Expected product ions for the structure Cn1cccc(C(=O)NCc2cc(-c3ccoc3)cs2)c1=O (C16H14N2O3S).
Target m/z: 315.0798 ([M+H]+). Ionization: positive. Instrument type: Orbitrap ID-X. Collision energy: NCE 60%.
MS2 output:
91.0541  217 / 134.0184  438 [C8H6S+] / 135.0262  999 [C8H7S+] / 154.0498  97 / 163.0212  688 [C9H7OS+]
